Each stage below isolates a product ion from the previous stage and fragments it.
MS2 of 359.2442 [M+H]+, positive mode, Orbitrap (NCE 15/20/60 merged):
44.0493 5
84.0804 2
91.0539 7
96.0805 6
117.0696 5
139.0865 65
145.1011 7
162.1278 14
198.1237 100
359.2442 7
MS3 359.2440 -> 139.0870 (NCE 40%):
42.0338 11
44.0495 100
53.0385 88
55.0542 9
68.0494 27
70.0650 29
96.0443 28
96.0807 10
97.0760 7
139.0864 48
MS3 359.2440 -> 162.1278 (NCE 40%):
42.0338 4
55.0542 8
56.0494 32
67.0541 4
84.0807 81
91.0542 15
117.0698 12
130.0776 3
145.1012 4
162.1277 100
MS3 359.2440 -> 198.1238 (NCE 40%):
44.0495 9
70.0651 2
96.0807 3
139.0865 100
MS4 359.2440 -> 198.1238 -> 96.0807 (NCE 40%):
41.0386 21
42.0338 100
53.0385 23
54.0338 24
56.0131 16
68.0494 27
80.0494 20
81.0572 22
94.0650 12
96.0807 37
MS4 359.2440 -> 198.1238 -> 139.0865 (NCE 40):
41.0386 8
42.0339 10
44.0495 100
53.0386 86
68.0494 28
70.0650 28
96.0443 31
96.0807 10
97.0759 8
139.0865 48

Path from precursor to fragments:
C20H31N4O2+ -(C13H20N2O)-> C7H11N2O+
C20H31N4O2+ -(C9H15N3O2)-> C11H16N+
C20H31N4O2+ -(C11H15N)-> C9H16N3O2+ -(C3H6N2O2)-> C6H10N+
C20H31N4O2+ -(C11H15N)-> C9H16N3O2+ -(C2H5NO)-> C7H11N2O+
{"formula": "C20H30N4O2", "smiles": "CNC(=O)CN1CCC(NC(=O)N2CCC(c3ccccc3)CC2)CC1"}
